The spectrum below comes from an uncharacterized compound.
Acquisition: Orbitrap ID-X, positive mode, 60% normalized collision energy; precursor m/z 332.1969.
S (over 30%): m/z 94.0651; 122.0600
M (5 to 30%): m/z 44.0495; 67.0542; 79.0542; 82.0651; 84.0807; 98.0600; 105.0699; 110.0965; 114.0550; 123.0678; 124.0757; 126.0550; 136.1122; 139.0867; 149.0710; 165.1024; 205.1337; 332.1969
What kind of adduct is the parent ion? [M+H]+
Mass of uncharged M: 331.1896
Parent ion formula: C18H26N3O3+
Major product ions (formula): 122.0600 C7H8NO+; 105.0699 C8H9+; 94.0651 C6H8N+
m/z 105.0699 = C8H9+
Seeing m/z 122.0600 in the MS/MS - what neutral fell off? C11H18N2O2
What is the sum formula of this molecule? C18H25N3O3
Rings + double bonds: 8
Groups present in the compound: lactam, tertiary amine, pyridine, piperidine, morpholine, pyrrolidine
Identify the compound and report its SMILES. CN1CC2(CC3CCC(C2)N3Cc2ccn(C)c(=O)c2)OCC1=O
